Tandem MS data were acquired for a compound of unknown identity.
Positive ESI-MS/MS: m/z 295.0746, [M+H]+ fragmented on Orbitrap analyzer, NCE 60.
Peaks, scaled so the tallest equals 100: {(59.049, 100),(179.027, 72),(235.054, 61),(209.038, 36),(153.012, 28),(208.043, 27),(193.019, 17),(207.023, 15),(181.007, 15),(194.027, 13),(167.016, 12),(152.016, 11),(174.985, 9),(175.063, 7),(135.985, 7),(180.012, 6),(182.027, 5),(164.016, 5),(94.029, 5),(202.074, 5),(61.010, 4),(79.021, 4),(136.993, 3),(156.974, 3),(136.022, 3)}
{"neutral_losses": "C4H8O2 (C4H8O2) to 207.023", "formula": "C13H14N2O4S", "smiles": "COC(C)C(=O)Nc1nc2cc3c(cc2s1)OCCO3"}
